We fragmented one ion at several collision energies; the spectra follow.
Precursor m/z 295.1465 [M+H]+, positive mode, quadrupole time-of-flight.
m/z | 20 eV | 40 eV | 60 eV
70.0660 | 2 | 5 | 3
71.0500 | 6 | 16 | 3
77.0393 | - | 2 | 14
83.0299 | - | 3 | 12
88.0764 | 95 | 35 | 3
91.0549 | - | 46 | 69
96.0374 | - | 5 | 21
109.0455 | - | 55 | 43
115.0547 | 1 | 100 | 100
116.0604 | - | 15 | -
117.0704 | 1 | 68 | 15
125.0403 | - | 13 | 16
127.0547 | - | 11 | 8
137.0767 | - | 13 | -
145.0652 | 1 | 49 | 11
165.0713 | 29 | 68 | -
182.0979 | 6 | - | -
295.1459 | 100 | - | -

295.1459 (C15H20FN2O3+) is most intense at low collision energy but is overtaken by 115.0547 (C9H7+) at high collision energy.
- Elemental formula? C15H19FN2O3
- Annotated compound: 1-[(3-cyclopropoxy-2-fluorophenyl)methyl]-3-[(3R)-oxolan-3-yl]urea
- Propose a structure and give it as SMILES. O=C(NCc1cccc(OC2CC2)c1F)NC1CCOC1
